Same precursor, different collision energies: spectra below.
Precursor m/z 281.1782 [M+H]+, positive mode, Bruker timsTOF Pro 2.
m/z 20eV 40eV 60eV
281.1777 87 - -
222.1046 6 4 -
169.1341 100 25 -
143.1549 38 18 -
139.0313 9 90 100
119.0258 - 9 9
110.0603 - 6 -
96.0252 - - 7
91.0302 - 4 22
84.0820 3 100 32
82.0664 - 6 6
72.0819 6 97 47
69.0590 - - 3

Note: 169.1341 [C9H17N2O+] is the top peak at low CE, replaced by 139.0313 [C6H4FN2O+] once the energy is high.
fragments	169.1341 C9H17N2O+, 143.1549 C8H19N2+, 139.0313 C6H4FN2O+, 84.0820 C5H10N+, 72.0819 C4H10N+
formula	C14H21FN4O
smiles	CCN(C)CC1CCN(C(=O)Nc2ccncc2F)C1
